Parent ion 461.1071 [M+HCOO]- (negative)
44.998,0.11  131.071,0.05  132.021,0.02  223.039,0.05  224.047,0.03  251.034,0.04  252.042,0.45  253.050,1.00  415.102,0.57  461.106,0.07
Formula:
C21H20O9
Which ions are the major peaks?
415.102 C21H19O9-; 253.050 C15H9O4-; 252.042 C15H8O4-
What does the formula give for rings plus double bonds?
12
Biosynthetic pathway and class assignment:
Shikimates and Phenylpropanoids / Isoflavonoids
Enter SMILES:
O=c1c(-c2ccc(O)cc2)coc2cc(OC3OC(CO)C(O)C(O)C3O)ccc12
Annotated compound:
Daidzin
MS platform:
Orbitrap ID-X
Collision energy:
merged NCE 15/20/60
